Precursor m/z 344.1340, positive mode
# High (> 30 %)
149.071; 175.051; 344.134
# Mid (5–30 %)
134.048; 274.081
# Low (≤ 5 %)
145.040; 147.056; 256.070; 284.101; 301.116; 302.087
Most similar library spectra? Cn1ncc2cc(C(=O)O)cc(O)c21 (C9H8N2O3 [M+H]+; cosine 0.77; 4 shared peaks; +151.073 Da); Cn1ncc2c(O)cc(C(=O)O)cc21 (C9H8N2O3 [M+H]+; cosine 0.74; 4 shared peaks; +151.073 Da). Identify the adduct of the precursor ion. [M+H]+. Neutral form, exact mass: 343.1256. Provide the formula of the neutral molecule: C14H16F3N5O2. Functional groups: amide, methoxy, benzene ring, trifluoromethyl. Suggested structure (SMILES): COc1ccc(C(=O)N(CC(F)(F)F)C(C)C)cc1-n1cnnn1. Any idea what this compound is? 4-methoxy-N-(propan-2-yl)-3-(1H-1,2,3,4-tetrazol-1-yl)-N-(2,2,2-trifluoroethyl)benzamide. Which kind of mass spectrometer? Bruker timsTOF Pro 2. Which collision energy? 20 eV.
